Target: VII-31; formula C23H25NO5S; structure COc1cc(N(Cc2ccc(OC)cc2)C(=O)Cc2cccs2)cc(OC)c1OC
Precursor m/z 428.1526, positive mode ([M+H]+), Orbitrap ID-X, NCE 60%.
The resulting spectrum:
(121.0647 1000) (C8H9O+)
(276.0641 473) (C17H10NO3+)
(275.0609 250) (C14H13NO3S+)
(156.0681 144)
(304.0588 136)
(249.0529 98)
(207.0686 70)
